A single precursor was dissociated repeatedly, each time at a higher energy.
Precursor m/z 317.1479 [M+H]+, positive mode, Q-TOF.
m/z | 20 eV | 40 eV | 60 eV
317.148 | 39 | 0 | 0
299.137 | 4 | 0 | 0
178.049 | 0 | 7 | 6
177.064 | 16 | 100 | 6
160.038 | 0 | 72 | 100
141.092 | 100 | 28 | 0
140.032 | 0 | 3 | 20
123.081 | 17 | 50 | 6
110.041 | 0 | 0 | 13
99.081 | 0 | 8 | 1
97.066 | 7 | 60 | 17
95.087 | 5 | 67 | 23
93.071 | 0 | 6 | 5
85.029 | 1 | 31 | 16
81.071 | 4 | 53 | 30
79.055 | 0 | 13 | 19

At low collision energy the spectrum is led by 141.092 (C8H13O2+); at high energy, 160.038 (C7H5F3N+) takes over.
Formula: C15H19F3N2O2
Smiles: O=C(CCC1CCCCO1)NCc1cccc(C(F)(F)F)n1
